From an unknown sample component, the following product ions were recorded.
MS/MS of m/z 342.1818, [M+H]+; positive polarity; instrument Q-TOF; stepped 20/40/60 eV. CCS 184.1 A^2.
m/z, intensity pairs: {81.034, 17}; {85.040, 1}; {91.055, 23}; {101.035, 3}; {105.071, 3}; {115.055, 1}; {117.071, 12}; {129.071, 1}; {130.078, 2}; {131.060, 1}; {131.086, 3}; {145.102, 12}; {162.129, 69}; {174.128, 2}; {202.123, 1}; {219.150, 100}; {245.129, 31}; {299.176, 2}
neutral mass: 341.1739
precursor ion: C19H24N3O3+
fragments: 245.129 C14H17N2O2+; 219.150 C13H19N2O+; 162.129 C11H16N+; 145.102 C11H13+; 117.071 C9H9+; 105.071 C8H9+; 91.055 C7H7+; 81.034 C5H5O+
diagnostic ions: 91.055 = benzyl/tropylium
formula: C19H23N3O3
rdbe: 10
groups: amide; urea; benzene ring; pyrrolidine; furan
smiles: O=C(CNC(=O)N1CCC(Cc2ccccc2)C1)NCc1ccco1
name: 2-[(3-benzylpyrrolidine-1-carbonyl)amino]-N-[(furan-2-yl)methyl]acetamide
